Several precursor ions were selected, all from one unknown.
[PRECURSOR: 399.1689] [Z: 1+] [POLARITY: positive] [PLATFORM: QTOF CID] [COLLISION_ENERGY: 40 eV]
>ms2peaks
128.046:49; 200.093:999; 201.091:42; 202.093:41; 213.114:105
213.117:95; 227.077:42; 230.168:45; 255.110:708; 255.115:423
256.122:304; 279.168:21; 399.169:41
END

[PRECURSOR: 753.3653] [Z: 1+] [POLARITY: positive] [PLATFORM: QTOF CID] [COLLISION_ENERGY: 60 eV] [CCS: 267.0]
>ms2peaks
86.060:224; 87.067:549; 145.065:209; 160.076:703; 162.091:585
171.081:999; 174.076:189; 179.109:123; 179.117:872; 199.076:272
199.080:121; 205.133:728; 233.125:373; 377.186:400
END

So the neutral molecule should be 376.1797 from 399.1689 as [M+Na]+, 376.1790 from 753.3653 as [2M+H]+.
Q: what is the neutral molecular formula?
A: C23H24N2O3
Q: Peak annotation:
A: from the [2M+H]+ precursor, 377.186 C23H25N2O3+; 205.133 C12H17N2O+; 171.081 C12H11O+; 162.091 C10H12NO+; 160.076 C10H10NO+
Q: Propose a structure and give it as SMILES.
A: C(C(=O)N(C)C)c1ccc(NC(=O)C(C)Oc2cccc3ccccc23)cc1
